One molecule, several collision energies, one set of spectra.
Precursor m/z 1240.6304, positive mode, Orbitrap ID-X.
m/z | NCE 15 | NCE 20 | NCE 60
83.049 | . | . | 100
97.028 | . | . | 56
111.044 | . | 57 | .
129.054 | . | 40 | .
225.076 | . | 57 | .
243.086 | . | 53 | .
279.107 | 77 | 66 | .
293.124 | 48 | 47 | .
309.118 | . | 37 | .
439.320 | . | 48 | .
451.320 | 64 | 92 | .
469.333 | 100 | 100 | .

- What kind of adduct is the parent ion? [M+NH4]+
- Base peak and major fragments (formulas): 309.118 C12H21O9+; 293.124 C12H21O8+; 279.107 C11H19O8+; 243.086 C11H15O6+; 129.054 C6H9O3+; 111.044 C6H7O2+; 97.028 C5H5O2+; 83.049 C5H7O+
- what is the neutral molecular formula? C58H94O27
- What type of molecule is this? Lipids and lipid-like molecules > Prenol lipids > Terpene glycosides
- Natural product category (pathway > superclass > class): Terpenoids > Triterpenoids
- Structure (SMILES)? CC1OC(OC2C(O)COC(OC3C(C)OC(OC4C(OC(=O)C56CCC(C)(C)CC5C5=CCC7C8(C)CC(O)C(OC9OC(CO)C(O)C(O)C9O)C(C)(CO)C8C(O)CC7(C)C5(C)CC6)OCC(O)C4O)C(O)C3O)C2O)C(O)C(O)C1O
- What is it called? Mi-saponin A
- Has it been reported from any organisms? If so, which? Madhuca longifolia, Mimusops elengi, Argania spinosa and 1 more
